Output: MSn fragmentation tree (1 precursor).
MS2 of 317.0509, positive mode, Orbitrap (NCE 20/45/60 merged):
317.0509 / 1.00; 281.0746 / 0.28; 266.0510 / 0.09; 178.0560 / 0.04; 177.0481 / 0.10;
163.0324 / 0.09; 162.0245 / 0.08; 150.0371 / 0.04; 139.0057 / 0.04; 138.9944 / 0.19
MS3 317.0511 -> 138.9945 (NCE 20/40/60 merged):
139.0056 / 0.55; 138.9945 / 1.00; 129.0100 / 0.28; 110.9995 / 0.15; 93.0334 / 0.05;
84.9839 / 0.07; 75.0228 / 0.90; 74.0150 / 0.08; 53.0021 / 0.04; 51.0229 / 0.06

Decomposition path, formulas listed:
C16H14ClN2OS+ -(C9H10N2S)-> C7H4ClO+
1. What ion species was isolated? [M+H]+
2. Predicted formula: C16H13ClN2OS
3. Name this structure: (3-amino-4,6-dimethylthieno[2,3-b]pyridin-2-yl)(3-chlorophenyl)methanone
4. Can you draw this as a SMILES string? Cc1cc(C)c2c(N)c(C(=O)c3cccc(Cl)c3)sc2n1
